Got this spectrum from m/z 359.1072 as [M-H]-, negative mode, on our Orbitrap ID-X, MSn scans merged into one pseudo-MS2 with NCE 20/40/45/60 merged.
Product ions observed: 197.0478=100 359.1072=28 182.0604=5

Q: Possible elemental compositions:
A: C18H20N2O4S (+0.3 ppm), C10H22ClFN6O3S (-0.5 ppm), C10H19ClF6N4O (-1.9 ppm), C11H14F6N6O (+3.2 ppm); 54 CHNOPSFCl formulas within 5 ppm
Q: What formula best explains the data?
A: C18H20N2O4S
Q: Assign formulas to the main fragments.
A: 197.0478 C12H7NO2-, 182.0604 C12H8NO-
